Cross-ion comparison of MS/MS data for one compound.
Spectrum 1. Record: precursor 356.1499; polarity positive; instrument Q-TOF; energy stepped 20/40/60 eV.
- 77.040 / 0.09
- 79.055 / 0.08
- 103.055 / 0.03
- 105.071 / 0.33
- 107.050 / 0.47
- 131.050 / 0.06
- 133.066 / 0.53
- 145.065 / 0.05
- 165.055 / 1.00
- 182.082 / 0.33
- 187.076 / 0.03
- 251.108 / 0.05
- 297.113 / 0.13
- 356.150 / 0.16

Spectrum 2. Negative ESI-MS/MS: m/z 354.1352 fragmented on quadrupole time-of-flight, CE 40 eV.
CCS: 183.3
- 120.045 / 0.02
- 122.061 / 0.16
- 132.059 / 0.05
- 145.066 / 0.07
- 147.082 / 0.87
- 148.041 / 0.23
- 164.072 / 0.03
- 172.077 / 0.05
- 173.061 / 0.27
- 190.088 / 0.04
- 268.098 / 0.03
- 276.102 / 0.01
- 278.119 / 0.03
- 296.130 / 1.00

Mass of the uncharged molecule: 355.1426 from 356.1499 as [M+H]+; 355.1425 from 354.1352 as [M-H]-.
Q: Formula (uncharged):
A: C20H21NO5
Q: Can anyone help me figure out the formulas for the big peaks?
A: from the [M+H]+ precursor, 182.082 C9H12NO3+; 165.055 C9H9O3+; 133.066 C9H9O+; 107.050 C7H7O+; 105.071 C8H9+
Q: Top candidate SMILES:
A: O=C(O)COc1cccc(CNC(=O)CC2CCOc3ccccc32)c1
